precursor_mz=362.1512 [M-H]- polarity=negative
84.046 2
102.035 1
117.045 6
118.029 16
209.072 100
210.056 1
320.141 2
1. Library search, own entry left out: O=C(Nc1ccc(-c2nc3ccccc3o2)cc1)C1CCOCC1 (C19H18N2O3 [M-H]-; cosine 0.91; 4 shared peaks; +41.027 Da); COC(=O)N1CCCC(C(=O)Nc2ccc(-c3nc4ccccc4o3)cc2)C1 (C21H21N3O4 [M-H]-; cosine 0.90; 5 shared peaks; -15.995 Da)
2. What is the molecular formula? C21H21N3O3
3. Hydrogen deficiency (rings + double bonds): 13
4. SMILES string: CC(=O)N1CCCC(C(=O)Nc2ccc(-c3nc4ccccc4o3)cc2)C1
5. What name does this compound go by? 1-acetyl-N-[4-(1,3-benzoxazol-2-yl)phenyl]piperidine-3-carboxamide
6. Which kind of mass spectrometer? Bruker timsTOF Pro 2
7. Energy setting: 60 eV
8. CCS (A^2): 198.1
